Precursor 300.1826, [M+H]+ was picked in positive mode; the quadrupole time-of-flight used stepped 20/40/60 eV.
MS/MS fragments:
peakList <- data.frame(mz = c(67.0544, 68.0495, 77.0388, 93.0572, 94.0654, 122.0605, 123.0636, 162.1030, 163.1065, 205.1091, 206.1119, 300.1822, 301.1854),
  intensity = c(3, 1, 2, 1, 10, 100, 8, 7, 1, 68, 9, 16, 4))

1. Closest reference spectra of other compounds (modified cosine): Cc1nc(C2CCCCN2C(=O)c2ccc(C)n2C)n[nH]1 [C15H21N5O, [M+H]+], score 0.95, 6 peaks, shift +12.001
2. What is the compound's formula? C16H21N5O
3. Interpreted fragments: 205.1091 C10H13N4O+, 162.1030 C9H12N3+, 122.0605 C7H8NO+, 94.0654 C6H8N+
4. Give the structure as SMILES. Cc1ccc(C(=O)NCc2nnc(C3CC3)n2C2CC2)n1C
5. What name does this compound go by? N-[(4,5-dicyclopropyl-4H-1,2,4-triazol-3-yl)methyl]-1,5-dimethyl-1H-pyrrole-2-carboxamide
